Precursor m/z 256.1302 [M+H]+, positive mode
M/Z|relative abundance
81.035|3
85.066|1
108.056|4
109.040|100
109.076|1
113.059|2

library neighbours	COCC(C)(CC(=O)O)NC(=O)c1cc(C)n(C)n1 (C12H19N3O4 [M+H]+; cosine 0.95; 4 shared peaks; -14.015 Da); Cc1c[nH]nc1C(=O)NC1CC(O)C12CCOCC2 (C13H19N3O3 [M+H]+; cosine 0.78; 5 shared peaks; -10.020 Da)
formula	C11H17N3O4
smiles	COCC(C)(CC(=O)O)NC(=O)c1cc(C)[nH]n1
name	4-methoxy-3-methyl-3-[(5-methyl-1H-pyrazol-3-yl)formamido]butanoic acid
instrument	Bruker timsTOF Pro 2
collision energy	60 eV
